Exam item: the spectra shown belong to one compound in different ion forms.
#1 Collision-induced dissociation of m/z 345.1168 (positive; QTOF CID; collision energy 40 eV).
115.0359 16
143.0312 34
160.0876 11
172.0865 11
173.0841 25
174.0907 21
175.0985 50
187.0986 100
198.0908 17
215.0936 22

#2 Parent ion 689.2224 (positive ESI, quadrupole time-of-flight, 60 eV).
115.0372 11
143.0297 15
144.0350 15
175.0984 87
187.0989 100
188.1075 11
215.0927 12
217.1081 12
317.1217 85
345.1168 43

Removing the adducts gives 344.1095 from 345.1168 as [M+H]+; 344.1076 from 689.2224 as [2M+H]+.
1. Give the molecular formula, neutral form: C17H14F2N4O2
2. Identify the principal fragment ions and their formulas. from the [M+H]+ precursor, 143.0312 C7H5F2O+; 115.0359 C6H5F2+
3. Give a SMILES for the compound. Cn1cnnc1-c1ccccc1NC(=O)COc1ccc(F)cc1F
